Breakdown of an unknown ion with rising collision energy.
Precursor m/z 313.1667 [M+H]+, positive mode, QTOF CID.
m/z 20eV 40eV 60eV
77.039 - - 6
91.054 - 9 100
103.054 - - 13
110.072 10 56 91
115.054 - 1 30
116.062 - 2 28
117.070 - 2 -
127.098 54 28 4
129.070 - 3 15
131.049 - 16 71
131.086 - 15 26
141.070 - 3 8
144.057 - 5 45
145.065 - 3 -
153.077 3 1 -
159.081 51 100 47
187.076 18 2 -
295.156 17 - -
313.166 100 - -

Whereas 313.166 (C17H21N4O2+) is the most intense fragment under gentle conditions, 91.054 (C7H7+) prevails under harsh ones.
1. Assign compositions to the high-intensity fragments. 295.156 C17H19N4O+; 187.076 C12H11O2+; 159.081 C11H11O+; 131.086 C10H11+; 131.049 C9H7O+; 129.070 C10H9+; 127.098 C5H11N4+; 116.062 C9H8+
2. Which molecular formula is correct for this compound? C17H20N4O2
3. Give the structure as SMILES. CCc1oc2ccccc2c1CC(=O)NCCc1ncn(C)n1
